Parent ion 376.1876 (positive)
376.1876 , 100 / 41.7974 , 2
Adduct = [M+H]+
Neutral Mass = 375.1808
Formula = C20H21N7O
Rdbe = 14
Instrument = Orbitrap ID-X
Collision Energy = 15% (normalized)
